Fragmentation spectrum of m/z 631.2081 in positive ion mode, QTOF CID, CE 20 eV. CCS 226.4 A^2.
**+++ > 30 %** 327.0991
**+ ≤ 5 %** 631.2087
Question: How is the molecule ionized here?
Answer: [2M+Na]+
Question: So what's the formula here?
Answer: C12H20N2O5S
